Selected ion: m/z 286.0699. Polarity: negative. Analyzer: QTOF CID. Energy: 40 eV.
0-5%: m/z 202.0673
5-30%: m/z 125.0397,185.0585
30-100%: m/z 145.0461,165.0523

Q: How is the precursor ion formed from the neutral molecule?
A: [M-H]-
Q: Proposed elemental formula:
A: C13H12F3NO3
Q: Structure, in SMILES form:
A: C(F)(F)(F)c1ccc(C2C(C(=O)O)CC(=O)N2C)cc1
